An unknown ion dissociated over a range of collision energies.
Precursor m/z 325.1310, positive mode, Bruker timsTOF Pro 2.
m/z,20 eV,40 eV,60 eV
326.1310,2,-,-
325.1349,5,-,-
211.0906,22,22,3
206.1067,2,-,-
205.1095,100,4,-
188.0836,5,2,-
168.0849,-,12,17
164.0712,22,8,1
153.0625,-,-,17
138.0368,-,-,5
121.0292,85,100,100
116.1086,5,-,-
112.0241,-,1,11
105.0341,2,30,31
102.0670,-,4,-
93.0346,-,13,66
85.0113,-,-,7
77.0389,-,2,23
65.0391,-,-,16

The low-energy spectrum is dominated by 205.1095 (C10H13N4O+), the high-energy spectrum by 121.0292 (C7H5O2+).
Precursor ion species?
[M+H]+
Which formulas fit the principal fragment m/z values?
205.1095 C10H13N4O+, 164.0712 C9H10NO2+, 121.0292 C7H5O2+, 105.0341 C7H5O+, 93.0346 C6H5O+, 77.0389 C6H5+, 65.0391 C5H5+
Deduce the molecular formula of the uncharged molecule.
C17H16N4O3
Connectivity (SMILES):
n1c(NCCNC(=O)c2ccc(O)cc2)noc1-c1ccccc1
Assigned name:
4-hydroxy-N-{2-[(5-phenyl-1,2,4-oxadiazol-3-yl)amino]ethyl}benzamide
